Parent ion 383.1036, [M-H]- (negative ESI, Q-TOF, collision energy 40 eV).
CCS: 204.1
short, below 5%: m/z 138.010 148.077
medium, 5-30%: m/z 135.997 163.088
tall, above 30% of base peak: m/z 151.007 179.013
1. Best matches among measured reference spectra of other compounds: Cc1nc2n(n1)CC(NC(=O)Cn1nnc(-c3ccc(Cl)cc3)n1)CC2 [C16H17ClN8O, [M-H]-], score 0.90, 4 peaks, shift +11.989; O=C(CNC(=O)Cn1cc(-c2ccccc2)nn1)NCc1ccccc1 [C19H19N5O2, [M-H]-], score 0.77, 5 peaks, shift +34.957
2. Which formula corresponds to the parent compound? C18H17ClN6O2
3. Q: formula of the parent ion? C18H16ClN6O2-
4. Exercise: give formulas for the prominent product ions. 179.013 C7H4ClN4-, 163.088 C9H11N2O-
5. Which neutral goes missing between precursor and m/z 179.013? C11H12N2O2
6. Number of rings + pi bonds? 13
7. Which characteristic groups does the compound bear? amide, benzene ring, aryl chloride
8. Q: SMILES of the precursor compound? C(=O)(Cn1nnc(-c2cccc(Cl)c2)n1)Nc1ccc(C(=O)N(C)C)cc1
